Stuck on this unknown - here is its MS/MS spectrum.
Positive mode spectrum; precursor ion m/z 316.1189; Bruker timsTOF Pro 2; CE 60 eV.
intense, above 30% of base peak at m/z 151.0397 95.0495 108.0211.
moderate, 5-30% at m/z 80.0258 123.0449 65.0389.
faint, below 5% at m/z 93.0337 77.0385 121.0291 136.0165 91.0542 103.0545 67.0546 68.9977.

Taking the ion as [M+H]+, the neutral mass is 316.1189 - 1.0073 = 315.1116 Da.
42 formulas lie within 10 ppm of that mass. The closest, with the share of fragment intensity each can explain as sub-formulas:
C14H18FNO6 -0.6 ppm, 100%
C10H17N7O3S +0.8 ppm, 100%
C17H17NO5 +3.0 ppm, 100%
C12H18ClN5O3 +5.7 ppm, 100%
Rather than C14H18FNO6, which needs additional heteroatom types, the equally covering C17H17NO5 is selected (+3.0 ppm, RDBE 10).
Taking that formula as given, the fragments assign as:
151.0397 C8H7O3+, loss of C9H11NO2
123.0449 C7H7O2+, loss of C10H11NO3
108.0211 C6H4O2+, loss of C11H14NO3
95.0495 C6H7O+, loss of C11H11NO4
93.0337 C6H5O+, loss of C11H13NO4
80.0258 C5H4O+, loss of C12H14NO4
65.0389 C5H5+, loss of C12H13NO5
It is N-[(2,3-dihydro-1,4-benzodioxin-2-yl)methyl]-2-hydroxy-4-methoxybenzamide, C17H17NO5; SMILES string COc1ccc(C(=O)NCC2COc3ccccc3O2)c(O)c1.
